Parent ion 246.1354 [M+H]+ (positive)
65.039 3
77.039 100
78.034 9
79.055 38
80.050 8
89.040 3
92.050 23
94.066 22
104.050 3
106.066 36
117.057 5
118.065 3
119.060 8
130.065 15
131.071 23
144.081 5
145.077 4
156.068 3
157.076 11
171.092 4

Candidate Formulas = C12H15N5O (+1.9 ppm), C12H23NS2 (+3.8 ppm), C11H20ClN3O (-5.6 ppm); 8 CHNOPSFCl formulas within 10 ppm
Formula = C12H15N5O
Groups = amide, pyridine, pyrazole
Smiles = Cc1ccc(CNc2[nH]nc(C)c2C(N)=O)nc1
Instrument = Bruker timsTOF Pro 2
Collision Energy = 60 eV
Ccs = 155.0
